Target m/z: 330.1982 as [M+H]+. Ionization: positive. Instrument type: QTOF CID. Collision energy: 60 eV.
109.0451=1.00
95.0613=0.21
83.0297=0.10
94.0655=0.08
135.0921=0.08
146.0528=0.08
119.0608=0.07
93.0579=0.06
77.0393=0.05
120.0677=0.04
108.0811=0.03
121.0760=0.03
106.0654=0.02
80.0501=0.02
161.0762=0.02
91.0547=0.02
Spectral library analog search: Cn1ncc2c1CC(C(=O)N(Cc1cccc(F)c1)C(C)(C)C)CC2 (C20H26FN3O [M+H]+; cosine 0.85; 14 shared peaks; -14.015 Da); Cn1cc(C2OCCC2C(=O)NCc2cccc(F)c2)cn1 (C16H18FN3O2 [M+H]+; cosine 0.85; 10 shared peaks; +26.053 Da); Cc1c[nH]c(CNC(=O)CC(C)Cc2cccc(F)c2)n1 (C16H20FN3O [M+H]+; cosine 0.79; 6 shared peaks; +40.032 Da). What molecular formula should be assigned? C19H24FN3O. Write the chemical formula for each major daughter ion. 135.0921 C8H11N2+; 109.0451 C7H6F+; 94.0655 C6H8N+. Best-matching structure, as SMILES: c1(F)cccc(CC(C)CC(=O)N2CC(Cc3cnn(C)c3)C2)c1.
